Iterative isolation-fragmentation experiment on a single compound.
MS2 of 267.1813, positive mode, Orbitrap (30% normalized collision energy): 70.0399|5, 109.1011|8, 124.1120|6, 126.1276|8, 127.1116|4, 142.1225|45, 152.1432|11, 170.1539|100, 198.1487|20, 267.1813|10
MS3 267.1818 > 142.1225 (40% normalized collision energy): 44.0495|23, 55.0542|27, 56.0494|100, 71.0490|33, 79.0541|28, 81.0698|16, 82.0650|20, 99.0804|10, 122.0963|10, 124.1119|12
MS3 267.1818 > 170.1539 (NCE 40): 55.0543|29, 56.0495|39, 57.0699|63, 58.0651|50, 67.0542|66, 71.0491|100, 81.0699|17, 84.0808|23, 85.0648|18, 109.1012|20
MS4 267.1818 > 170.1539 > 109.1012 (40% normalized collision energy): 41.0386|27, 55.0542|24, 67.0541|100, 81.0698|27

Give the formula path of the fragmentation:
C13H23N4O2+ -(C5H7N3O)-> C8H16NO+
C13H23N4O2+ -(C3H3N3O)-> C10H20NO+ -(C2H7NO)-> C8H13+
- Fragmented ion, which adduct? [M+H]+
- Neutral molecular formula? C13H22N4O2
- What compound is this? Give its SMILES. CCCC1(CO)CCCN1C(=O)C(C)n1cncn1
